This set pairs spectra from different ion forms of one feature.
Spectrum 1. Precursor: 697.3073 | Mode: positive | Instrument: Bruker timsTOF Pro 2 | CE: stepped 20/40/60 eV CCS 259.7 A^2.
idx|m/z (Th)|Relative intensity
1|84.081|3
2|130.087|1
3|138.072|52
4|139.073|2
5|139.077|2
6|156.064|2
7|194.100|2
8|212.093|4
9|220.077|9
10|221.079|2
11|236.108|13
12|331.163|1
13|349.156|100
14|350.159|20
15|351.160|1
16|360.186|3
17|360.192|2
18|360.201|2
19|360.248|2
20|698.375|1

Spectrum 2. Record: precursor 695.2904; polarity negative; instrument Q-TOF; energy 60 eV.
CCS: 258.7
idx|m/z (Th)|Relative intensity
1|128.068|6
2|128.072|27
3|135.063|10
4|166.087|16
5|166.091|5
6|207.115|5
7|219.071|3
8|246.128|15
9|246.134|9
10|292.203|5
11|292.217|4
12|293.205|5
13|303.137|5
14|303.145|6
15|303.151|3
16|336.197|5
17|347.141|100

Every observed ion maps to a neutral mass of 348.1500 from 697.3073 as [2M+H]+; 348.1488 from 695.2904 as [2M-H]-.
formula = C18H21FN2O4
fragments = from the [2M+H]+ precursor, 349.156 C18H22FN2O4+; 236.108 C13H15FNO2+; 220.077 C12H11FNO2+; 138.072 C8H9FN+
smiles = CN1C(=O)CC(C(=O)N2CCC(C(=O)O)CC2)C1c1ccc(F)cc1
